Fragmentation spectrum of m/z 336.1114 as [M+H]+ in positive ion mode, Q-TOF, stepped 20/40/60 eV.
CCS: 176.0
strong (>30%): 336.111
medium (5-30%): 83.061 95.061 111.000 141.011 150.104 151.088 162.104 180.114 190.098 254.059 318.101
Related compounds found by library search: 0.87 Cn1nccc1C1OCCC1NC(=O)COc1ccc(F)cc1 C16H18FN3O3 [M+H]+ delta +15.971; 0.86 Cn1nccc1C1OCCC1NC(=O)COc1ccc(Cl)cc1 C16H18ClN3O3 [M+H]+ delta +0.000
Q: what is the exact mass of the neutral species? 335.1037
MolecularFormula: C16H18ClN3O3
SMILES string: Cn1nccc1C1OCCC1NC(=O)COc1cccc(Cl)c1
Which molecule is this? 2-(3-chlorophenoxy)-N-[(2S,3S)-2-(1-methyl-1H-pyrazol-5-yl)oxolan-3-yl]acetamide
